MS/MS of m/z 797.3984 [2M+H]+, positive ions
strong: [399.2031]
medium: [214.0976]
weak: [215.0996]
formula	C21H26N4O4
precursor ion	C42H53N8O8+
fragments	399.2031 C21H27N4O4+, 214.0976 C12H12N3O+
rdbe	11
smiles	Cc1nn(C)c2nc(C3CC3)cc(C(=O)N3CC(C(=O)O)C(C4CCOC4)C3)c12
instrument	Bruker timsTOF Pro 2
collision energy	60 eV
ccs	284.4
